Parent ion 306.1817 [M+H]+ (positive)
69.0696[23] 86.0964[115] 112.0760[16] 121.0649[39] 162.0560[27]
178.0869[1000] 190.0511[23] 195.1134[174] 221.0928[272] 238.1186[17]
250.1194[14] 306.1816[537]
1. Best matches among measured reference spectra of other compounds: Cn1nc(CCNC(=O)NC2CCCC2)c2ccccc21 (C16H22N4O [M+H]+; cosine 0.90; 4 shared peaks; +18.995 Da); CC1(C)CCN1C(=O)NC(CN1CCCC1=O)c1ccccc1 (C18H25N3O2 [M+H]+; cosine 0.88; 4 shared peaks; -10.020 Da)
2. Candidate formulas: C16H23N3O3 (+1.6 ppm), C11H24ClN7O (+4.4 ppm), C11H23F4N3O2 (+5.8 ppm), C16H26ClF2N (+7.3 ppm); 15 CHNOPSFCl formulas within 10 ppm
3. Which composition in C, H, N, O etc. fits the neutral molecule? C16H23N3O3
4. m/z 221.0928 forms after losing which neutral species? C5H11N
5. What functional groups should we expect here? amide, urea, benzene ring
6. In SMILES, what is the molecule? CNC(=O)COc1cccc(CNC(=O)NCC2CC2C)c1
7. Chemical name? N-methyl-2-{3-[({[(2-methylcyclopropyl)methyl]carbamoyl}amino)methyl]phenoxy}acetamide
8. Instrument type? Bruker timsTOF Pro 2
9. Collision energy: 20 eV
10. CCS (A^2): 169.3
